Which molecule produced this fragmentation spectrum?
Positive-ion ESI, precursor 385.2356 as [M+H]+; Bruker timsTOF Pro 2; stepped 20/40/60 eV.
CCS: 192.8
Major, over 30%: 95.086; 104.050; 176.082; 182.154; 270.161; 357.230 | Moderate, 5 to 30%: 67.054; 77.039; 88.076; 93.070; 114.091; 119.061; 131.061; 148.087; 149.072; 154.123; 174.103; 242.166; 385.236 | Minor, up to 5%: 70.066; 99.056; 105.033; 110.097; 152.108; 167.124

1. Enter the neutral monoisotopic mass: 384.2274
2. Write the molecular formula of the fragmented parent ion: C20H29N6O2+
3. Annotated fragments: 182.154 C11H20NO+, 149.072 C8H9N2O+, 131.061 C8H7N2+, 95.086 C7H11+, 88.076 C4H10NO+
4. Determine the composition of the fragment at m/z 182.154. C11H20NO+
5. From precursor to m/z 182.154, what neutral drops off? C9H9N5O
6. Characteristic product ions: 77.039 = phenyl
7. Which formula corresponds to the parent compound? C20H28N6O2
8. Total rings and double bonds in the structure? 10
9. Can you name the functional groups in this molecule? amide; tertiary amine; benzene ring; morpholine
10. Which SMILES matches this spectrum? CC(NC(=O)Cn1nnc(-c2ccccc2)n1)C1(N2CCOCC2)CCCC1
